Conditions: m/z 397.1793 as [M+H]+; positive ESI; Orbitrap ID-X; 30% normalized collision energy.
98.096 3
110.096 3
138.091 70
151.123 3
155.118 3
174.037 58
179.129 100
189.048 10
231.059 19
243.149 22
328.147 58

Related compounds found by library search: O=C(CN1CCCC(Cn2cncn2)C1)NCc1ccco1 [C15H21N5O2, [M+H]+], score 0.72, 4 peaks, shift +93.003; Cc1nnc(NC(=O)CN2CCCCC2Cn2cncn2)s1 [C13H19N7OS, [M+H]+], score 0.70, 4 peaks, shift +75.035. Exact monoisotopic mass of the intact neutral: 396.1732. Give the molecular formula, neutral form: C20H24N6OS. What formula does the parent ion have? C20H25N6OS+. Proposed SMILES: C1CN(CC(=O)NC(c2ccccc2)c2nccs2)CCC1Cn1ccnn1.
